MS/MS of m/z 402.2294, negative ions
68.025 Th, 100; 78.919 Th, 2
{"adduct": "[M-H]-", "candidate_formulas": "C18H36F3NO3S (-0.3 ppm), C24H29N5O (-1.3 ppm), C14H35FN5O5P (+1.7 ppm), C19H29F4N5 (+1.9 ppm); 24 CHNOPSFCl formulas within 5 ppm", "formula": "C24H29N5O", "smiles": "CC1CCN(C(CNC(=O)c2ccccc2Cn2cncn2)c2ccccc2)CC1", "instrument": "Orbitrap ID-X", "collision_energy": "NCE 60%"}
